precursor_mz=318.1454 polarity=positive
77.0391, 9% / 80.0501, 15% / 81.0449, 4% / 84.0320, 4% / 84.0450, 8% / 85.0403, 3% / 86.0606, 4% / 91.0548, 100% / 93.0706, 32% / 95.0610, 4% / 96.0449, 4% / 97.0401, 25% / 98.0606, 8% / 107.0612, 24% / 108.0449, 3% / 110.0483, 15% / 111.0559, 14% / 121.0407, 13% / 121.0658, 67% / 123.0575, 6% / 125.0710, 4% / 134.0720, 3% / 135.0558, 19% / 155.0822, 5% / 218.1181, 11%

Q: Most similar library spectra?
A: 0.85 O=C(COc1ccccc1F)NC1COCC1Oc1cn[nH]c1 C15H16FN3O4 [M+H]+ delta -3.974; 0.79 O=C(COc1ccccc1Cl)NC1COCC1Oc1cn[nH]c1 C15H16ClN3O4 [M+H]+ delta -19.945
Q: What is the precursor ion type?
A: [M+H]+
Q: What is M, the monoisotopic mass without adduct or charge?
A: 317.1376
Q: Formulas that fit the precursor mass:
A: C16H19N3O4 (+1.8 ppm), C13H20FN3O5 (-1.8 ppm), C12H25ClFNO5 (-7.6 ppm), C10H24ClN3O6 (+8.7 ppm); 41 CHNOPSFCl formulas within 10 ppm
Q: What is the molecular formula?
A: C16H19N3O4
Q: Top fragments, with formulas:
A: 135.0558 C7H7N2O+; 121.0658 C8H9O+; 110.0483 C5H6N2O+; 107.0612 C6H7N2+; 97.0401 C4H5N2O+; 93.0706 C7H9+; 91.0548 C7H7+; 80.0501 C5H6N+
Q: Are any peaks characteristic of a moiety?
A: 77.0391 = phenyl
Q: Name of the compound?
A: 2-(4-methylphenoxy)-N-[(3S,4S)-4-(1H-pyrazol-4-yloxy)oxolan-3-yl]acetamide
Q: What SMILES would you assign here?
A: Cc1ccc(OCC(=O)NC2COCC2Oc2cn[nH]c2)cc1
Q: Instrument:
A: Bruker timsTOF Pro 2
Q: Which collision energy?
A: 40 eV
Q: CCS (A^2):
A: 171.2
